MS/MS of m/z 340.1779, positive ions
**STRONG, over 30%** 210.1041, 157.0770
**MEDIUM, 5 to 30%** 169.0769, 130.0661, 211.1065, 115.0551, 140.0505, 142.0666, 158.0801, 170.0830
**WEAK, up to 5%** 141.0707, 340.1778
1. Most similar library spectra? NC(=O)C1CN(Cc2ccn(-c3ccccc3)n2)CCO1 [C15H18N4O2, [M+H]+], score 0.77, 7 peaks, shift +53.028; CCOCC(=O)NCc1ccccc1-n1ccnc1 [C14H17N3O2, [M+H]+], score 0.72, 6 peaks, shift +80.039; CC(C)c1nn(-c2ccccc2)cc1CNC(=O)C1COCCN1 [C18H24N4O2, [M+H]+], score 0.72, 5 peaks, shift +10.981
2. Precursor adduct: [M+H]+
3. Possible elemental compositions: C17H26ClN3O2 (-2.2 ppm), C18H21N5O2 (+3.2 ppm), C10H26ClN9S (-4.2 ppm), C18H29NOS2 (+4.6 ppm); 31 CHNOPSFCl formulas within 10 ppm
4. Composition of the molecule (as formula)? C18H21N5O2
5. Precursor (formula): C18H22N5O2+
6. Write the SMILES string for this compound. N#CCCn1cc(CN2CCOC(C(N)=O)C2)c(-c2ccccc2)n1
7. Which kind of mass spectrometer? Bruker timsTOF Pro 2
8. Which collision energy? 20/40/60 eV combined
9. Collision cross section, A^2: 176.8
